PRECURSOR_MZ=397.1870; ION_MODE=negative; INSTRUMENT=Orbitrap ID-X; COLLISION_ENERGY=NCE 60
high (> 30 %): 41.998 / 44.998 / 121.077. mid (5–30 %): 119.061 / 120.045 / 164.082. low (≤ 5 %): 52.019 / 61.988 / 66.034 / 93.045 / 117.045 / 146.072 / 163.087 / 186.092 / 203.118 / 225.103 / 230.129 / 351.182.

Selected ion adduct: [M+HCOO]-
Write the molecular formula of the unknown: C20H24N4O2
Q: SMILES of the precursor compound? O=C(NC1CCCN(C(=O)c2ccccc2)C1)c1n[nH]c2c1CCCC2
